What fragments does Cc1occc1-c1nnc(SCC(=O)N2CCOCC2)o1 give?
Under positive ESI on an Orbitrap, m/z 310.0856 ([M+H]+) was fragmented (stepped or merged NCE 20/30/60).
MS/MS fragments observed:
ions <- data.frame(x = c(70.0285, 70.0649, 86.0598, 88.0212, 88.0755, 100.0755, 106.0285, 107.0363, 107.0491, 109.0282, 114.0548, 118.0320, 128.0705, 132.0476, 149.0345, 151.0502, 160.0427, 163.0502, 223.0173, 310.0856),
  height = c(50, 53, 62, 35, 188, 80, 51, 393, 125, 533, 49, 158, 38, 70, 185, 84, 222, 999, 557, 247),
  assignment = c("C3H4NO+", "C4H8N+", "C4H8NO+", "C3H6NS+", "C4H10NO+", "C5H10NO+", NA, NA, NA, "C6H5O2+", "C5H8NO2+", "C4H8NOS+", "C6H10NO2+", "C5H10NOS+", "C7H5N2O2+", "C7H7N2O2+", "C6H10NO2S+", NA, "C9H7N2O3S+", "C13H16N3O4S+"))
